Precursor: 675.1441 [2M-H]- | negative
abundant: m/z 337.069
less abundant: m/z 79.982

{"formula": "C15H18N2O3S2", "precursor_ion": "C30H35N4O6S4-", "fragments": "79.982 H2NO2S-", "smiles": "NS(=O)(=O)CC1CCN(C(=O)c2cc3ccccc3s2)CC1", "instrument": "Bruker timsTOF Pro 2", "collision_energy": "40 eV", "ccs": "255.1"}
